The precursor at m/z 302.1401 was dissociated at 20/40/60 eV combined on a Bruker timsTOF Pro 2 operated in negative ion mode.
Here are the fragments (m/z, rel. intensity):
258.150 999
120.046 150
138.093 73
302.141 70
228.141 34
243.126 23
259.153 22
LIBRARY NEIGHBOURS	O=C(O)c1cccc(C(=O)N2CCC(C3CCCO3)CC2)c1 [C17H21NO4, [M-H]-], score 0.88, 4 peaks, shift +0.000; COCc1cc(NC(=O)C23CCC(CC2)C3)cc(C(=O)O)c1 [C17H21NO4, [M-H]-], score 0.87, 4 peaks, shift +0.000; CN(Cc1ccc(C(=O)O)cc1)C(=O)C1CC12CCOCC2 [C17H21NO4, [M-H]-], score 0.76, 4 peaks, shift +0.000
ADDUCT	[M-H]-
FORMULA	C17H21NO4
NEUTRAL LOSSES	CO2 (carbon dioxide) to 258.150
GROUPS	carboxylic acid, amide, methoxy, benzene ring
SMILES	COc1cc(CNC(=O)C2CC3CCC2C3)ccc1C(=O)O
